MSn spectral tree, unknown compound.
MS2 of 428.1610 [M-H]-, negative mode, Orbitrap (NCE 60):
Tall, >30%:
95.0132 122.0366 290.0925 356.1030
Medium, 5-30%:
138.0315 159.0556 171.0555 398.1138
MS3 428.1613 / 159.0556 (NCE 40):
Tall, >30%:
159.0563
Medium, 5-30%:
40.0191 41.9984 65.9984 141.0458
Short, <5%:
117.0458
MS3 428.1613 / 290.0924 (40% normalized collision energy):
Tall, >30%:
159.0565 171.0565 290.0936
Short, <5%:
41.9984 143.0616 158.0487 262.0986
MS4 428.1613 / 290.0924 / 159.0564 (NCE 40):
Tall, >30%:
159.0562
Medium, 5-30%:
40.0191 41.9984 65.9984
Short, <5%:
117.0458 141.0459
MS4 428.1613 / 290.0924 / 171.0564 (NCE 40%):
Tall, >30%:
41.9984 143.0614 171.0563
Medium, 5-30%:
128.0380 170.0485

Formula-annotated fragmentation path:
C25H22N3O4-, minus C16H15NO3 gives C9H7N2O-
C25H22N3O4-, minus C8H10O2 gives C17H12N3O2-, minus C8H5NO gives C9H7N2O-
1. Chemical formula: C25H23N3O4
2. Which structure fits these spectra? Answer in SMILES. COc1cc(OC)cc(C(=O)Nc2ccc(-n3c(C)nc4ccccc4c3=O)cc2C)c1
